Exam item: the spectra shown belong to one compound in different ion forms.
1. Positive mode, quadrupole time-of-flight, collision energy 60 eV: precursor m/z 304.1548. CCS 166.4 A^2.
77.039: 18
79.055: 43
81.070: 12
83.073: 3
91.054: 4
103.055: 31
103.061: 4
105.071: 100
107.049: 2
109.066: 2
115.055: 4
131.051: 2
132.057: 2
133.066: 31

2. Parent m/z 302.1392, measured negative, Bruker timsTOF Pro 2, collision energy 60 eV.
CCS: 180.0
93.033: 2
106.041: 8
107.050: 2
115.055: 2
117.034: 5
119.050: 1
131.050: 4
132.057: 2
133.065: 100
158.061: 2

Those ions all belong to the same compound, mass 303.1475 from 304.1548 as [M+H]+, 303.1465 from 302.1392 as [M-H]-.
FORMULA: C17H21NO4
FRAGMENTS: from the [M+H]+ precursor, 133.066 C9H9O+, 105.071 C8H9+, 103.055 C8H7+, 79.055 C6H7+, 77.039 C6H5+
SMILES: O=C(O)C(CNC(=O)C1COc2ccccc2C1)CC1CC1
